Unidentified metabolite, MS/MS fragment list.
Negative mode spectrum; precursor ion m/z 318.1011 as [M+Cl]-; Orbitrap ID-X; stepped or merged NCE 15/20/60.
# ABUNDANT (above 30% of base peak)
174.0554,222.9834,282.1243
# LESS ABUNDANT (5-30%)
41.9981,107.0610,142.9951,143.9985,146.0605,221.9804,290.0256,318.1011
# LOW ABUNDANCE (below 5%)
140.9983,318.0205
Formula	C16H17N3O2
Smiles	Cc1cnccc1NC(=O)NC1c2ccccc2CC1O
